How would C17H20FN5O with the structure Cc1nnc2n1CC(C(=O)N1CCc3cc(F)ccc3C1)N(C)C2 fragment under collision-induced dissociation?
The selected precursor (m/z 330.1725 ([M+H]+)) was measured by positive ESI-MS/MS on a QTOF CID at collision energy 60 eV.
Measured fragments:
83.0611 ... 0.22 (C4H7N2+)
84.0561 ... 0.47 (C3H6N3+)
96.0563 ... 0.17
103.0549 ... 0.13
109.0451 ... 0.16 (C7H6F+)
110.0719 ... 0.68
115.0546 ... 0.42 (C9H7+)
123.0607 ... 0.40 (C8H8F+)
133.0454 ... 0.32 (C9H6F+)
134.0406 ... 0.16 (C8H5FN+)
134.0714 ... 0.25 (C7H8N3+)
135.0478 ... 0.12 (C8H6FN+)
135.0616 ... 0.39 (C9H8F+)
140.0498 ... 0.20 (C10H6N+)
148.0566 ... 0.12 (C9H7FN+)
149.0827 ... 0.25 (C7H9N4+)
150.0720 ... 0.38 (C9H9FN+)
151.0980 ... 1.00 (C7H11N4+)
160.0563 ... 0.87 (C10H7FN+)
164.0867 ... 0.14 (C10H11FN+)
CCS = 177.5
